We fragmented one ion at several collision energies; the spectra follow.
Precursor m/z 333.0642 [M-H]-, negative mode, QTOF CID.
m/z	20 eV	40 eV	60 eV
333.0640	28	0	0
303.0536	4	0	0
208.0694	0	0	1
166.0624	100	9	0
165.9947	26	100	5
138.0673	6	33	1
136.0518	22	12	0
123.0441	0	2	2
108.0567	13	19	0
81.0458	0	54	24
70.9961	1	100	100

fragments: 166.0624 C7H8N3O2-; 165.9947 C5H3F3NS-; 138.0673 C6H8N3O-; 136.0518 C6H6N3O-; 108.0567 C5H6N3-; 81.0458 C4H5N2-
formula: C12H13F3N4O2S
smiles: Cc1nc(C(F)(F)F)sc1C(=O)NC(CO)c1ccnn1C
